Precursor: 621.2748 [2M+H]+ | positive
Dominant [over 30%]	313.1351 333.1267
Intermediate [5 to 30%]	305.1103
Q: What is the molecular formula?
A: C15H22N2O3S
Q: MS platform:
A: Bruker timsTOF Pro 2
Q: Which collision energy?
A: 40 eV
Q: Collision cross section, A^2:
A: 242.9
